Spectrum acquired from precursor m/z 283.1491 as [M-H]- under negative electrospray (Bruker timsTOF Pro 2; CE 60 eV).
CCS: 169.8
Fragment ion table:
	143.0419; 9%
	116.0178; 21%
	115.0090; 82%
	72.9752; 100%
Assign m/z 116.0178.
C4H6NOS-
From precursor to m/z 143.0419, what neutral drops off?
C8H14NO
Deduce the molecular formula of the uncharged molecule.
C14H24N2O2S
Double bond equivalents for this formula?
4
Proposed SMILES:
CC(C)(SCC(=O)NC1CCC1)C(=O)NC1CCC1
Name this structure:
N-cyclobutyl-2-{[(cyclobutylcarbamoyl)methyl]sulfanyl}-2-methylpropanamide
